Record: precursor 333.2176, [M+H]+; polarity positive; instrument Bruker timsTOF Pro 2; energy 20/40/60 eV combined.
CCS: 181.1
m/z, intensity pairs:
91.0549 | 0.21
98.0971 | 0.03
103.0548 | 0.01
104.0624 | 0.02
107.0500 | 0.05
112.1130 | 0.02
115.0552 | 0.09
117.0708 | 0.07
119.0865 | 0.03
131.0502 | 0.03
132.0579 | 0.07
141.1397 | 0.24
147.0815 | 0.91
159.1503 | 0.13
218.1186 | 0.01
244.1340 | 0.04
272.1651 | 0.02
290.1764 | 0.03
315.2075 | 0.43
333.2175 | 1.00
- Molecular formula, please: C19H28N2O3
- Elucidated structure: COc1ccc2c(c1)C(C(=O)N1CCN(CC(C)(C)O)CC1)CC2
